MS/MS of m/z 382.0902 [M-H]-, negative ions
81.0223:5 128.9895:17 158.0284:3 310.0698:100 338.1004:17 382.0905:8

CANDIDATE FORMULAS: C16H21N3O4S2 (+0.3 ppm), C16H13N7O5 (-0.9 ppm), C13H23Cl2N5O2S (+6.6 ppm), C10H15F2N7O7 (-6.9 ppm); 143 CHNOPSFCl formulas within 10 ppm
FORMULA: C16H21N3O4S2
FRAGMENTS: 338.1004 C15H20N3O2S2-, 310.0698 C13H16N3O2S2-, 158.0284 C6H8NO2S-, 128.9895 C4H3NO2S-, 81.0223 C4H3NO-
NAME: 1-ethyl-4-({4-[(thiophen-2-yl)methyl]piperazin-1-yl}sulfonyl)-1H-pyrrole-2-carboxylic acid
SMILES: O=S(=O)(c1cc(C(=O)O)n(CC)c1)N1CCN(Cc2cccs2)CC1
INSTRUMENT: Bruker timsTOF Pro 2
COLLISION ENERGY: 20/40/60 eV combined
CCS: 186.3
